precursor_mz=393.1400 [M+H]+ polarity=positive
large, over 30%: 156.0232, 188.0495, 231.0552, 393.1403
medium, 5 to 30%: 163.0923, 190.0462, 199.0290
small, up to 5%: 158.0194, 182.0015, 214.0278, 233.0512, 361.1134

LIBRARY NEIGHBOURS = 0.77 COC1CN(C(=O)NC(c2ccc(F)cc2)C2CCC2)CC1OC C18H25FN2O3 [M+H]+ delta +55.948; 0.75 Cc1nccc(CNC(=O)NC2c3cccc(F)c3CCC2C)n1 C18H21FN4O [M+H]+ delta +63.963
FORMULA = C18H21FN4O3S
SMILES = COC(=O)CCc1nnc(NC(=O)NC2(c3ccc(F)cc3)CCCC2)s1
INSTRUMENT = Bruker timsTOF Pro 2
COLLISION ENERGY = 20 eV
CCS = 193.7
